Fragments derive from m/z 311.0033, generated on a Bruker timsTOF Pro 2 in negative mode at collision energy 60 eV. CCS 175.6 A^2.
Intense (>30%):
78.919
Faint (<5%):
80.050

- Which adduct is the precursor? [M-H]-
- what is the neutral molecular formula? C12H13BrN2O3
- Are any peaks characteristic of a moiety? 78.919 = bromide
- Which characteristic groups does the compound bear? carboxylic acid; amide; pyridine; piperidine; aryl bromide
- SMILES: O=C(O)C1CCCCN1C(=O)c1ccc(Br)cn1
